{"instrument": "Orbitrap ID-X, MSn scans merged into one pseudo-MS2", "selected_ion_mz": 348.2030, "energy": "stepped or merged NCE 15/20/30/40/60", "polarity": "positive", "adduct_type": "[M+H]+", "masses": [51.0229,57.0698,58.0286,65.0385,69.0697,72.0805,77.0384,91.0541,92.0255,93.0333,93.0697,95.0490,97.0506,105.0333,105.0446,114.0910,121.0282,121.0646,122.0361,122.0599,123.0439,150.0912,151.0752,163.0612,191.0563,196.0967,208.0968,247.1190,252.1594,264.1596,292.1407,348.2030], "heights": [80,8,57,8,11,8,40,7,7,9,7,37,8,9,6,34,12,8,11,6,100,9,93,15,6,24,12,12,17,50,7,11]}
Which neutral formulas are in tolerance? C17H25N5O3 (0.0 ppm), C12H26ClN9O (+2.4 ppm), C11H26N9O2P (+2.9 ppm), C14H26FN5O4 (-3.3 ppm), C15H30N3O4P (-4.8 ppm); 13 CHNOPSFCl formulas within 5 ppm. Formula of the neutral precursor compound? C17H25N5O3. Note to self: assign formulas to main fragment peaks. 264.1596 C15H22NO3+; 151.0752 C9H11O2+; 58.0286 C2H4NO+. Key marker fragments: 77.0384 = phenyl. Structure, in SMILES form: CCOc1cc(CNc2ncn[nH]2)ccc1OCC(=O)NC(C)(C)C.
